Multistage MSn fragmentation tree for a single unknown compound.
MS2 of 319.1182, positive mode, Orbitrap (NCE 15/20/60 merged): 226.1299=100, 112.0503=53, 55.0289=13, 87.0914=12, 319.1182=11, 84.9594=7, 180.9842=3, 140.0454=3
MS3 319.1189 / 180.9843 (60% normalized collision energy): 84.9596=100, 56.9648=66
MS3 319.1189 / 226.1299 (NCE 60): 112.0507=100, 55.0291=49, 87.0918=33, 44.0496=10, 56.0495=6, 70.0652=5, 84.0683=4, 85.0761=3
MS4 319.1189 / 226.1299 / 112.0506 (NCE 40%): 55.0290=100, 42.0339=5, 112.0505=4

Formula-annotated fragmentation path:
C10H19N6O4S+, minus CH3NO2S gives C9H16N5O2+, minus C5H10N2O gives C4H6N3O+
{"adduct": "[M+H]+", "formula": "C10H18N6O4S", "smiles": "CNS(=O)(=O)N1CCN(C(=O)Cn2ncn(C)c2=O)CC1"}
